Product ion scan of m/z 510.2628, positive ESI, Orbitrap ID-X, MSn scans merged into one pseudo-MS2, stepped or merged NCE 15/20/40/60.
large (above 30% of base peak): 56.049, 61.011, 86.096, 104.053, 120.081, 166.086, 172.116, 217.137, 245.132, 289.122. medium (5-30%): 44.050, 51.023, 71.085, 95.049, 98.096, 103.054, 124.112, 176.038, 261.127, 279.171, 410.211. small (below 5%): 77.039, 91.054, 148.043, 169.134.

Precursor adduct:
[M+H]+
Based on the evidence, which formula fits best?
C25H39N3O6S
For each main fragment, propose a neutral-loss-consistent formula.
245.132 C11H21N2O2S+, 217.137 C10H21N2OS+, 120.081 C8H10N+, 86.096 C5H12N+, 61.011 C2H5S+
To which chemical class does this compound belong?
Amino acids, peptides, and analogues
Which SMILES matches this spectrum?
CSCCC(NC(=O)OC(C)(C)C)C(=O)NC(CC(C)C)C(=O)NC(Cc1ccccc1)C(=O)O
Give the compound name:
Boc-Met-Leu-Phe-OH
